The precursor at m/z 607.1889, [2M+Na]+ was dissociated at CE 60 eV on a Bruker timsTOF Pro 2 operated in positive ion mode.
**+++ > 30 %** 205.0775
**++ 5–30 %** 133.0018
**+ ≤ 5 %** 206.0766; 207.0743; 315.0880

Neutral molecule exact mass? 292.0994
What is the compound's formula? C13H16N4O2S
Peak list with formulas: 205.0775 C9H14N2NaS+; 133.0018 C4H2N2NaO2+
Determine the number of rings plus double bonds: 8
Which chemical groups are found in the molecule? urea, thiazole
Top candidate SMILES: Cc1nc2c(s1)CCCC2CNC(=O)Nc1ccon1
